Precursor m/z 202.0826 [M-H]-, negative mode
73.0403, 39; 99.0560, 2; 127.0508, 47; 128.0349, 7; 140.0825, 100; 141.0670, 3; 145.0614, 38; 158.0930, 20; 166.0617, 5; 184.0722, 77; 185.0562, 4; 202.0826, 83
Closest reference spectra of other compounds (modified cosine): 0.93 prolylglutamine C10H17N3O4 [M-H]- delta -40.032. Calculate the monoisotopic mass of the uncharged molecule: 203.0906. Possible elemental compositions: C8H14FN3S (+3.1 ppm), C7H13N3O4 (-3.6 ppm). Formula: C7H13N3O4. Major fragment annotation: 184.0722 C7H10N3O3-; 166.0617 C7H8N3O2-; 158.0930 C6H12N3O2-; 145.0614 C5H9N2O3-; 140.0825 C6H10N3O-; 128.0349 C5H6NO3-; 127.0508 C5H7N2O2-; 73.0403 C2H5N2O-. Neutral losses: H2O (water) to 184.0722; H4O2 (two waters) to 166.0617; CO2 (carbon dioxide) to 158.0930; C2H5NO2 (glycine) to 127.0508. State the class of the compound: Amino acids, peptides, and analogues. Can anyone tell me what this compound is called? Glycyl-l-glutamine. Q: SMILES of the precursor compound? NCC(=O)NC(CCC(N)=O)C(=O)O. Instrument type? Orbitrap ID-X. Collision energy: NCE 20%.
